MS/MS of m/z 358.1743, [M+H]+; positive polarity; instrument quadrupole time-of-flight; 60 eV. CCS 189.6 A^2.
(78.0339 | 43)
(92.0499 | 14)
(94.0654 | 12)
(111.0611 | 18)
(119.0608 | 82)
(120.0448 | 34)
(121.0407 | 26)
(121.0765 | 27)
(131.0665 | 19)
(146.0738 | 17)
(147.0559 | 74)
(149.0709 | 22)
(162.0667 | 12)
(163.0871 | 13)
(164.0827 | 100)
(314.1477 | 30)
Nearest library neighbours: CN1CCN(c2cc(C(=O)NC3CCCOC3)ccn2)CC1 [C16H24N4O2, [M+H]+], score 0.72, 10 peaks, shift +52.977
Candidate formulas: C12H20FN9O3 (-0.8 ppm), C17H22F3N3O2 (+1.7 ppm), C16H27ClF3NO2 (-3.4 ppm), C12H23ClF3N7 (+4.1 ppm), C15H30ClFNO3P (+9.6 ppm); 56 CHNOPSFCl formulas within 10 ppm
Formula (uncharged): C17H22F3N3O2
Formula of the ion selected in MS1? C17H23F3N3O2+
MS2 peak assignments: 314.1477 C15H19F3N3O+, 121.0765 C7H9N2+, 120.0448 C7H6NO+, 119.0608 C7H7N2+, 78.0339 C5H4N+
Deduced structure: O=C(NC1CCCCC1C(F)(F)F)c1ccc(N2CCOCC2)nc1
